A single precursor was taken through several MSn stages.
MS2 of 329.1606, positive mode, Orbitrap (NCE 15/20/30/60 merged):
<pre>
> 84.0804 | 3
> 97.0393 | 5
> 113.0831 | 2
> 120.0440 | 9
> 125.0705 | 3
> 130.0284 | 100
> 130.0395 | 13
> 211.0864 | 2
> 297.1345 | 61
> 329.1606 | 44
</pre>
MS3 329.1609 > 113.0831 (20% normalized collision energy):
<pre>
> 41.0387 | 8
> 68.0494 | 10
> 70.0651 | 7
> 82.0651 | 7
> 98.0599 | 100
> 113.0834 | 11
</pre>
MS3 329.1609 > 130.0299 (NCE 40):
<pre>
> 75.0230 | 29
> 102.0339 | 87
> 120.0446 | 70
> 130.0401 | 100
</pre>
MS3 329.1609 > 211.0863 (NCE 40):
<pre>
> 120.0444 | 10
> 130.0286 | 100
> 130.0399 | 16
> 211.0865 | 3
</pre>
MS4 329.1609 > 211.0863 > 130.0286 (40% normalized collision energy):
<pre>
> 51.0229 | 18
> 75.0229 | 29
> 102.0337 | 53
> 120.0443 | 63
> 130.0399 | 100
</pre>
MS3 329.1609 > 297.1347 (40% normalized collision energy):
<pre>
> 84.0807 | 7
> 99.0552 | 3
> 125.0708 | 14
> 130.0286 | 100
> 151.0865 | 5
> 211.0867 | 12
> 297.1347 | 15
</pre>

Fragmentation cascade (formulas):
C17H21N4O3+ -(C4H10N2O2)-> C13H11N2O+ -(C5H7N)-> C8H4NO+
C17H21N4O3+ -(CH4O)-> C16H17N4O2+
1. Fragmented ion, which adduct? [M+H]+
2. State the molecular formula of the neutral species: C17H20N4O3
3. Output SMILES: C(#N)c1cccc(C(=O)N2CCC3C(C2)NC(=O)N3CCOC)c1
